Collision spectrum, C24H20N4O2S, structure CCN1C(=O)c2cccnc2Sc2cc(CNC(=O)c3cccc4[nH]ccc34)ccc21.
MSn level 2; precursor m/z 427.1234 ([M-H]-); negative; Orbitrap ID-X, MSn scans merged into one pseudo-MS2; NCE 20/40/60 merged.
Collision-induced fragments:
peaks = {41.9982: (4, "CNO-"), 57.9755: 6, 115.0426: (5, "C8H5N-"), 116.0505: (100, "C8H6N-"), 146.0246: 3, 147.0147: (15, "C8H5NS-"), 148.0225: (31, "C8H6NS-"), 159.0561: (3, "C9H7N2O-"), 167.0614: 3, 169.0403: 2, 193.0405: 3, 195.0562: 13, 198.0256: (13, "C11H6N2S-"), 226.0205: (49, "C12H6N2OS-"), 227.0284: (29, "C12H7N2OS-"), 254.0392: (2, "C13H8N3OS-"), 427.1232: (53, "C24H19N4O2S-")}
